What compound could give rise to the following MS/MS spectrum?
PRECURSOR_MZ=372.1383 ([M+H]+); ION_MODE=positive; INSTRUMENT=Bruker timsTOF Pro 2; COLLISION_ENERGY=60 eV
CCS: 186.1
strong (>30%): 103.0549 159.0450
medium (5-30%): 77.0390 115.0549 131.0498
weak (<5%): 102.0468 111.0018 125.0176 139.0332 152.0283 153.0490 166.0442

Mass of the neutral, [M+H]+ basis: 372.1383 - 1.0073 = 371.1310 Da
96 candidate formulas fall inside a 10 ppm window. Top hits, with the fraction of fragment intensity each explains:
C16H22FN3O4S -1.3 ppm, 100%
C19H21N3O3S +1.8 ppm, 100%
C18H23ClFNO4 +2.9 ppm, 99%
C16H20ClF2N5O -3.8 ppm, 99%
Result: C19H21N3O3S (+1.8 ppm, RDBE 11). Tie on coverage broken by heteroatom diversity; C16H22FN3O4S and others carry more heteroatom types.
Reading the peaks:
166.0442 C7H8N3S+, loss of C12H14O3
159.0450 C10H7O2+, loss of C9H15N3OS
152.0283 C6H6N3S+, loss of C13H16O3
131.0498 C9H7O+, loss of C10H15N3O2S
115.0549 C9H7+, loss of C10H15N3O3S
103.0549 C8H7+, loss of C11H15N3O3S
77.0390 C6H5+, loss of C13H17N3O3S; phenyl
The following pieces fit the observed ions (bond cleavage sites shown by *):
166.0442 *N1CCN(c2nccs2)CC1
131.0498 *Cc1c(*)oc2ccccc12
Which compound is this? 1-[3-(ethoxymethyl)-1-benzofuran-2-carbonyl]-4-(1,3-thiazol-2-yl)piperazine, C19H21N3O3S, SMILES CCOCc1c(C(=O)N2CCN(c3nccs3)CC2)oc2ccccc12.
